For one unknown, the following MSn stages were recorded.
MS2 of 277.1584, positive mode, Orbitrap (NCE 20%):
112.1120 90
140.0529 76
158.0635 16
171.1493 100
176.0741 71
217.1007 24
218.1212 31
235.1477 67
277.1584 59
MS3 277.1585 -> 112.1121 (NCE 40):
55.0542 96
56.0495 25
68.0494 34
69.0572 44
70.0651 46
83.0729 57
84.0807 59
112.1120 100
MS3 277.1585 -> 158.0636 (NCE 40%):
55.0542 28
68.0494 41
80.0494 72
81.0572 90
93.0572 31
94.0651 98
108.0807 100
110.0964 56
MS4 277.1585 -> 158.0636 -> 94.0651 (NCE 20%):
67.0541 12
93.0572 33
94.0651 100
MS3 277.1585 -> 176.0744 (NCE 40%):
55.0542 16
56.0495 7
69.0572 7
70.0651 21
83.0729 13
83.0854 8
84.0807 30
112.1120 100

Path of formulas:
C12H25N2O3S+ -(C5H11NO3S)-> C7H14N+
C12H25N2O3S+ -(C5H13NO2)-> C7H12NOS+ -(CH4OS)-> C6H8N+
C12H25N2O3S+ -(C5H11NO)-> C7H14NO2S+
- Precursor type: [M+H]+
- So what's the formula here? C12H24N2O3S
- Annotation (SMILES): CCC1CN(S(=O)(=O)C(C)C)CCC1NC(C)=O
